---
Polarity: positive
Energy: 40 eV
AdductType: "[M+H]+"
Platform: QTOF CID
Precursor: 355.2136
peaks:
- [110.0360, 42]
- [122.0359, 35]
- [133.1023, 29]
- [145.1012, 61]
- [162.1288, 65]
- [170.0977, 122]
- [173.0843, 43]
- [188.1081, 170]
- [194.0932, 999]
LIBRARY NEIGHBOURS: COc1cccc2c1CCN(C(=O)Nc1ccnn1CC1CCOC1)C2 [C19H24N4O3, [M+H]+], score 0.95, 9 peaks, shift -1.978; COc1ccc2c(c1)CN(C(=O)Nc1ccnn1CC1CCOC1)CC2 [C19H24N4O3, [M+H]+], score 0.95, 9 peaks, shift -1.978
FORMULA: C20H26N4O2
RDBE: 10
SMILES: Cc1cc(C)c2c(c1)CCN(C(=O)Nc1ccnn1CC1CCOC1)C2
